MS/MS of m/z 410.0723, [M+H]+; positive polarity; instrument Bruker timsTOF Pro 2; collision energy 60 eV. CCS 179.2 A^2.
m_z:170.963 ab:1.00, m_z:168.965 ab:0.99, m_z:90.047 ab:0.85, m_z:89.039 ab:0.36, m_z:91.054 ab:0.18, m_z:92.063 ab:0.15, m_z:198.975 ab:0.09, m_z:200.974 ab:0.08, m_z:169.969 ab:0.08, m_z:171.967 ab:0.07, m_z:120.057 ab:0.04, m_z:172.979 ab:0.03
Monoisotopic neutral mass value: 409.0637. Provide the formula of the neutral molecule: C17H20BrN3O4. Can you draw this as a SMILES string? COCCn1nc(C(=O)N(C)Cc2cc(Br)ccc2OC)ccc1=O.
